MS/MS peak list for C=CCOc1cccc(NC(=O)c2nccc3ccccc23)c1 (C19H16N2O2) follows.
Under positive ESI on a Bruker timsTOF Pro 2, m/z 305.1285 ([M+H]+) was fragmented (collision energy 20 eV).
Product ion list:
128.0501 = 100%; 305.1290 = 45%; 156.0451 = 43%; 287.1188 = 34%; 264.0897 = 3%; 236.0942 = 3%; 235.0871 = 2%
CCS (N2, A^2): 175.7
